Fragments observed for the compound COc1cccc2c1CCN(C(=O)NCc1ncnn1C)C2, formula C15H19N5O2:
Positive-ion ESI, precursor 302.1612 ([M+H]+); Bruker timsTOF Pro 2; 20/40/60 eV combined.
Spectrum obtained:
abundant (over 30%): 96.056, 139.062, 164.108
less abundant (5 to 30%): 91.055, 135.081, 146.061, 147.069, 147.081, 175.063, 190.087
low abundance (up to 5%): 105.071, 115.055, 117.070, 132.082, 144.082, 172.076
